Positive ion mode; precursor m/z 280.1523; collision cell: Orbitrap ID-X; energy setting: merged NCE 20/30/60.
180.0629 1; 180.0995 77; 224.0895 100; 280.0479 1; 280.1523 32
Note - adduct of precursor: [M+Na]+. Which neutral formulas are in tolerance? C13H23NO4 (+1.4 ppm), C14H19N5 (-3.8 ppm). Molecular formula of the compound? C13H23NO4. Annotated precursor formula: C13H23NNaO4+. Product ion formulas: 224.0895 C9H15NNaO4+, 180.0995 C8H15NNaO2+. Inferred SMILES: COC(=O)C1(C)CCCN(C(=O)OC(C)(C)C)C1.
